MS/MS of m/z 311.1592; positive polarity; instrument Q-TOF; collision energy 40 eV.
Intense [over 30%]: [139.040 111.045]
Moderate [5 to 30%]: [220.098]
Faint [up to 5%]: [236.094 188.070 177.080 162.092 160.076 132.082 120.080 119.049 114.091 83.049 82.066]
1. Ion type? [M+H]+
2. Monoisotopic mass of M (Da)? 310.1529
3. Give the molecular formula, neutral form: C15H22N2O5
4. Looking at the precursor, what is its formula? C15H23N2O5+
5. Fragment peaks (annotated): 220.098 C12H14NO3+, 188.070 C11H10NO2+, 162.092 C10H12NO+, 139.040 C7H7O3+, 111.045 C6H7O2+
6. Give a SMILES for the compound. CNC(=O)C1(COC)CCCN1C(=O)c1ccc(COC)o1
7. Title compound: 2-(methoxymethyl)-1-[5-(methoxymethyl)furan-2-carbonyl]-N-methylpyrrolidine-2-carboxamide
